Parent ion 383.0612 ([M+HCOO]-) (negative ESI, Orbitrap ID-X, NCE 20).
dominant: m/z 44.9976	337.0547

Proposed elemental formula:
C15H19BrN2O2
Interpreted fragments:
337.0547 C15H18BrN2O2-
Structure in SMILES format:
O=C(NC1CN(C2CCOCC2)C1)c1cccc(Br)c1
Name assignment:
3-bromo-N-[1-(oxan-4-yl)azetidin-3-yl]benzamide
